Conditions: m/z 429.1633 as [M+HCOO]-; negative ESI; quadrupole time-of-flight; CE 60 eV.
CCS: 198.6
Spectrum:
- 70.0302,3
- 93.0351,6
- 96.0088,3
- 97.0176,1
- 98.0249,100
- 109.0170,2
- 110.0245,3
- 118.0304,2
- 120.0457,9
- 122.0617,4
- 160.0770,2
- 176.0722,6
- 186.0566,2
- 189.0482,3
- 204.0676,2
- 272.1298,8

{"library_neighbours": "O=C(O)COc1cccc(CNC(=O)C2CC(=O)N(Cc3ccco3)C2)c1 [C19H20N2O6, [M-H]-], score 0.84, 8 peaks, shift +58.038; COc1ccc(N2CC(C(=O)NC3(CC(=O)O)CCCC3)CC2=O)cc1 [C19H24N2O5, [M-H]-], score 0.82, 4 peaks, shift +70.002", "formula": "C19H23F3N2O3", "smiles": "N1(CC(F)(F)F)CC(C(=O)NCc2ccccc2OC2CCCC2)CC1=O", "name": "N-{[2-(cyclopentyloxy)phenyl]methyl}-5-oxo-1-(2,2,2-trifluoroethyl)pyrrolidine-3-carboxamide"}
